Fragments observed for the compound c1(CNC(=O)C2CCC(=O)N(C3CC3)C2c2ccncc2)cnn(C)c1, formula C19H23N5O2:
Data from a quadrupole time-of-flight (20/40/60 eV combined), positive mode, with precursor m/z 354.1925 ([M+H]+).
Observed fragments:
strong (>30%): 95.061 [C5H7N2+] 354.193 [C19H24N5O2+]
medium (5-30%): 147.093 [C9H11N2+] 160.077 [C10H10NO+] 208.109 [C10H14N3O2+] 215.119 [C13H15N2O+]
weak (<5%): 120.082 [C8H10N+] 130.066 [C9H8N+] 132.081 [C9H10N+] 217.134 [C13H17N2O+] 272.140 [C15H18N3O2+]
